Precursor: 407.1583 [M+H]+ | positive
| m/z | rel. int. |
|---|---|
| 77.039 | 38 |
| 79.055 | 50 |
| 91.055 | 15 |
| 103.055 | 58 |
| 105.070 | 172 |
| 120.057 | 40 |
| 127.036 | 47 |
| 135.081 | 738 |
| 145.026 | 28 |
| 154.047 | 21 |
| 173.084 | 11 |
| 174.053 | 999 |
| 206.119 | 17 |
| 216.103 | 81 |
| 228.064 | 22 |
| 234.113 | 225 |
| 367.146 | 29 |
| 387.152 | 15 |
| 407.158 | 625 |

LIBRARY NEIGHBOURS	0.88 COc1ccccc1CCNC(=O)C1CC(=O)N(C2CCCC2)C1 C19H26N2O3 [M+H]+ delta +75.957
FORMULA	C21H21F3N2O3
FRAGMENTS	234.113 C13H16NO3+, 174.053 C8H7F3N+, 127.036 C7H5F2+, 120.057 C8H8O+, 105.070 C8H9+, 103.055 C8H7+, 79.055 C6H7+, 77.039 C6H5+
DIAGNOSTIC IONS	77.039 = phenyl
GROUPS	amide, lactam, methoxy, benzene ring, trifluoromethyl
SMILES	COc1ccc(CCNC(=O)C2CC(=O)N(c3cccc(C(F)(F)F)c3)C2)cc1
NAME	N-[2-(4-methoxyphenyl)ethyl]-5-oxo-1-[3-(trifluoromethyl)phenyl]pyrrolidine-3-carboxamide
INSTRUMENT	Bruker timsTOF Pro 2
COLLISION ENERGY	20/40/60 eV combined
CCS	187.7
